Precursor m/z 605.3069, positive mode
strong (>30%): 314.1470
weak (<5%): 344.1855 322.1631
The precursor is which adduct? [2M+Na]+
Monoisotopic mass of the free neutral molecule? 291.1583
Anyone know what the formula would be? C15H21N3O3
RDB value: 7
Which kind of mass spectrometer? Bruker timsTOF Pro 2
CE: stepped 20/40 eV
CCS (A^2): 245.3
